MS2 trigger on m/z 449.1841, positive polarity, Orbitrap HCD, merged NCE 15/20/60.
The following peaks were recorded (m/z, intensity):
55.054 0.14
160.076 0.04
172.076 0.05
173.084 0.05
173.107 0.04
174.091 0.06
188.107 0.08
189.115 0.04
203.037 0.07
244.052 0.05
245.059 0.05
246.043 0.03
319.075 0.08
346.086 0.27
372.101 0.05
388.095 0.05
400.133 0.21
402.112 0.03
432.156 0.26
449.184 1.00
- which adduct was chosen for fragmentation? [M+H]+
- Neutral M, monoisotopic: 448.1778
- Which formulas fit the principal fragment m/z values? 400.133 C23H19ClN5+, 372.101 C21H15ClN5+, 346.086 C19H13ClN5+, 319.075 C18H12ClN4+, 245.059 C12H10ClN4+, 188.107 C12H14NO+, 174.091 C11H12NO+, 55.054 C4H7+
- Neutral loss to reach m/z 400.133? CH7NO
- So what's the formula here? C24H25ClN6O
- Compound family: Organoheterocyclic compounds > Piperidines > Phenylpiperidines
- Which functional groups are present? methoxy; primary amine; aniline nitrogen; benzene ring; indole; piperidine; pyrimidine
- What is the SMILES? COc1cc(N2CCC(N)CC2)ccc1Nc1ncc(Cl)c(-c2c[nH]c3ccccc23)n1
